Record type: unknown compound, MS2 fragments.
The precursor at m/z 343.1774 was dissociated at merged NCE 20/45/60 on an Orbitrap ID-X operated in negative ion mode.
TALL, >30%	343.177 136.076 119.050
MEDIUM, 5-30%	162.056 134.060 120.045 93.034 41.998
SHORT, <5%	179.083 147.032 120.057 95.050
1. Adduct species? [M-H]-
2. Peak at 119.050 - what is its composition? C8H7O-
3. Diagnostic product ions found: 41.998 = cyanate
4. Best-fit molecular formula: C18H24N4O3
5. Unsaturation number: 9
6. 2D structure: Cc1c(C2OCCC2NC(=O)NC(C)c2cccc(O)c2)cnn1C
